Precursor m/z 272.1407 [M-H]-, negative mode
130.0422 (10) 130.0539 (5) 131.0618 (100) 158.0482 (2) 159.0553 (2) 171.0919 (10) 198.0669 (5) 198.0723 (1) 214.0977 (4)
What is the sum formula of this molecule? C15H19N3O2. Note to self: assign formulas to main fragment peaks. 131.0618 C8H7N2-; 130.0539 C8H6N2-; 130.0422 C7H4N3-. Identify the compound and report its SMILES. Cc1cccc2c(C(=O)N3CCCOC(C)C3)n[nH]c12. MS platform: Bruker timsTOF Pro 2. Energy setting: 40 eV. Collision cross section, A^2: 166.8.
